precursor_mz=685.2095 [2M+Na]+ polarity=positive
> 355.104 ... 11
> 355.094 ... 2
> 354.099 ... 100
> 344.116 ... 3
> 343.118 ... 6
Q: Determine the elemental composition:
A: C17H18ClN3O2
Q: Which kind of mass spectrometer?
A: Bruker timsTOF Pro 2
Q: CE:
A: 20 eV
Q: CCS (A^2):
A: 261.0
